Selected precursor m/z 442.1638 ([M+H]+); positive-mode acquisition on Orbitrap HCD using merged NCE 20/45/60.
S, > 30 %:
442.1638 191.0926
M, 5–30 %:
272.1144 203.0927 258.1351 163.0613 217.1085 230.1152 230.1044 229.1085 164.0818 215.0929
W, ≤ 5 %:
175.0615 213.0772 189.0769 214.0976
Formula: C22H24ClN5O3
Name: 2-{4-[2-(4-CHLORO-2-METHYLPHENOXY)ACETYL]PIPERAZIN-1-YL}-4-ETHYL-3H,4H-PYRIDO[3,4-B]PYRAZIN-3-ONE
Smiles: CCn1c(=O)c(N2CCN(C(=O)COc3ccc(Cl)cc3C)CC2)nc2ccncc21
